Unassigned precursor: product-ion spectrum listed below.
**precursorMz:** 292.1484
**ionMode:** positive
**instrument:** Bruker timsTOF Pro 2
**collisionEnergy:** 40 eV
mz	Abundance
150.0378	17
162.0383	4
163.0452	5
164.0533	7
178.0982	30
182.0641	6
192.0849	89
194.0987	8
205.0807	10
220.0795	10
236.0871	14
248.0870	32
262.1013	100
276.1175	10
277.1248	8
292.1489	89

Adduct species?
[M+H]+
What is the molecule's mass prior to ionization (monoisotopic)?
291.1405
Report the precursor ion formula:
C15H22N3OS+
Key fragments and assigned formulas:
262.1013 C13H16N3OS+; 248.0870 C12H14N3OS+; 236.0871 C11H14N3OS+
Which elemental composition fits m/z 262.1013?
C13H16N3OS+
Name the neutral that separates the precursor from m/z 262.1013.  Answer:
C2H6
What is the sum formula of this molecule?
C15H21N3OS
Calculate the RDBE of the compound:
7
Functional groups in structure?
thiazole
Structure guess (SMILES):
CCc1n[nH]c(=O)c(-c2nc(C(C)CC)cs2)c1CC
